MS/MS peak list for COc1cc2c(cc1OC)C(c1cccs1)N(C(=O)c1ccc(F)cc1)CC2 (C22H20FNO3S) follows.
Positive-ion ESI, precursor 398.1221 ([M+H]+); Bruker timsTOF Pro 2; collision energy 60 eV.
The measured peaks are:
74.0150 <2>
75.0231 <5>
95.0293 <66>
123.0244 <100>
